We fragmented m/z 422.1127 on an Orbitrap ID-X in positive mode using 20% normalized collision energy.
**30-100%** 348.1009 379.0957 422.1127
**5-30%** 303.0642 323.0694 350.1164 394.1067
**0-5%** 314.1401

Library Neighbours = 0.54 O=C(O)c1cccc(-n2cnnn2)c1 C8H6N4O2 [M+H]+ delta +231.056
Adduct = [M+H]+
Candidate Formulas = C20H16ClN7O2 (+0.1 ppm), C11H25Cl2N7O4S (-2.7 ppm), C17H22ClF2N3O3S (+3.7 ppm), C22H16FN3O5 (-4.7 ppm); 108 CHNOPSFCl formulas within 5 ppm
Formula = C20H16ClN7O2
Smiles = c1(Cl)ccc(-c2nc(N(C)CC(=O)O)ncc2-c2nnnn2-c2ccccc2)cc1
